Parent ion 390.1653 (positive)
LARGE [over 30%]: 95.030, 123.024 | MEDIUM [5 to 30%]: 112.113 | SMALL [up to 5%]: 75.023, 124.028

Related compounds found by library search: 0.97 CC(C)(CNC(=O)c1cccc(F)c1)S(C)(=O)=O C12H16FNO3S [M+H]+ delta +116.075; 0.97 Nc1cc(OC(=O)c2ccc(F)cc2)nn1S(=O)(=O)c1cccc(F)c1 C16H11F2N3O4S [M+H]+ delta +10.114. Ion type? [M+H]+. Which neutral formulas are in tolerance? C20H24FN3O2S (+1.8 ppm), C9H21F6N7O3 (-7.7 ppm), C25H24FNS (-8.5 ppm), C14H31NO7S2 (+9.8 ppm); 104 CHNOPSFCl formulas within 10 ppm. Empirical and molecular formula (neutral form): C20H24FN3O2S. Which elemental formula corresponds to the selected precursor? C20H25FN3O2S+. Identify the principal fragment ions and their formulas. 123.024 C7H4FO+, 112.113 C7H14N+, 95.030 C6H4F+. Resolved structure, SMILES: C(=O)(NCCC1CCCNC1)c1sc(NC(=O)c2cccc(F)c2)cc1C. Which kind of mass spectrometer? Bruker timsTOF Pro 2. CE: 60 eV. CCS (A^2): 204.9.
